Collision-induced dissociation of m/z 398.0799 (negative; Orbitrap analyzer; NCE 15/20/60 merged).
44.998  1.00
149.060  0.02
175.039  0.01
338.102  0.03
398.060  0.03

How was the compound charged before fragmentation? [M+HCOO]-
Neutral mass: 353.0810
What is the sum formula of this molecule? C15H17Cl2N5O
What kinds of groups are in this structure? secondary amine, benzene ring, aryl chloride
SMILES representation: Clc1ccc2c(c1Cl)OCCCC2NCc1nnnn1C1CC1
